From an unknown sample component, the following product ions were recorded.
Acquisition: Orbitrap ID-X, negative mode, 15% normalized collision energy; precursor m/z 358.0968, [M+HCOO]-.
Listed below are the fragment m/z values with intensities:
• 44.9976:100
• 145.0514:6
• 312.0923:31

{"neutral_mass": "313.0997", "fragments": "312.0923 C15H14N5OS-; 145.0514 C7H5N4-", "neutral_losses": "CH2O2 (formic acid from the adduct) to 312.0923", "formula": "C15H15N5OS", "smiles": "O=C(Cc1ccsc1)NCCn1ccc(-c2cnccn2)n1"}
